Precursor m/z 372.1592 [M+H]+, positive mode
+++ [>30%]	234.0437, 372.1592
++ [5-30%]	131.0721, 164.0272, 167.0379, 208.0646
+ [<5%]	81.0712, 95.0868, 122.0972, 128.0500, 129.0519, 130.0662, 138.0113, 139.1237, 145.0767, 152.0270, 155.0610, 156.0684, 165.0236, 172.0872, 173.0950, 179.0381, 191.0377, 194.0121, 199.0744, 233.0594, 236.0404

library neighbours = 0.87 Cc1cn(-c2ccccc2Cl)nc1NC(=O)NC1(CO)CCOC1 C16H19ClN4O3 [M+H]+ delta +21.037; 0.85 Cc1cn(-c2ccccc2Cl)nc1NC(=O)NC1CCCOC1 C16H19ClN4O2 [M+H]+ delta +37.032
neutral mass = 371.1513
formula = C19H22ClN5O
name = 3-[1-(2-chlorophenyl)-5-methyl-1H-pyrazol-3-yl]-1-[(4-cyanocyclohexyl)methyl]urea
smiles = Cc1cc(NC(=O)NCC2CCC(C#N)CC2)nn1-c1ccccc1Cl
instrument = Bruker timsTOF Pro 2
collision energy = 20/40/60 eV combined
ccs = 200.5
